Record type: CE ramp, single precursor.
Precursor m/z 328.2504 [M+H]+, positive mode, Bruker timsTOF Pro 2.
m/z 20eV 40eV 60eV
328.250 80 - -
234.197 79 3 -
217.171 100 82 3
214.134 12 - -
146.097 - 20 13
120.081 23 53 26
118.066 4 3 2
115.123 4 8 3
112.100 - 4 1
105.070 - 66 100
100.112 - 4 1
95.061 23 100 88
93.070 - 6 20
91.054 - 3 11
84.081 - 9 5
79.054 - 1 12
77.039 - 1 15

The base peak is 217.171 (C14H21N2+) when the collision energy is low and 105.070 (C8H9+) when it is high.
{"fragments": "234.197 C14H24N3+, 217.171 C14H21N2+, 214.134 C13H16N3+, 146.097 C10H12N+, 120.081 C8H10N+, 105.070 C8H9+, 95.061 C5H7N2+, 93.070 C7H9+", "formula": "C19H29N5", "smiles": "CCN1CCN(Cc2ccccc2CNCc2c[nH]nc2C)CC1"}
